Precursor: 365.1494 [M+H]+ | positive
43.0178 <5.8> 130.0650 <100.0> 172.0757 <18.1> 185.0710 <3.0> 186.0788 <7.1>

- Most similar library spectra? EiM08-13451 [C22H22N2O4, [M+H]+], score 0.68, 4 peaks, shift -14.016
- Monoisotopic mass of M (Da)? 364.1423
- Elemental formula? C21H20N2O4
- What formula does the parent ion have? C21H21N2O4+
- What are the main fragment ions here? 186.0788 C11H10N2O+, 172.0757 C11H10NO+, 130.0650 C9H8N+
- Which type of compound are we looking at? Carboxylic acids and derivatives / Amino acids, peptides, and analogues
- What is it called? EiM08-11072
- What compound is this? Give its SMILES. CC(=O)c1cn(CC(=O)NC(Cc2ccccc2)C(=O)O)c2ccccc12
- Instrument: Orbitrap ID-X
- Collision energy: NCE 60
